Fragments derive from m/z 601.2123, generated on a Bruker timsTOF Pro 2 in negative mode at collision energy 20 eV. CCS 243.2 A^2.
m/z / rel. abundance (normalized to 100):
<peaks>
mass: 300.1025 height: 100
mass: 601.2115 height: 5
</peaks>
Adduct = [2M-H]-
Neutral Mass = 301.1096
Formula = C12H19N3O4S
Fragments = 300.1025 C12H18N3O4S-
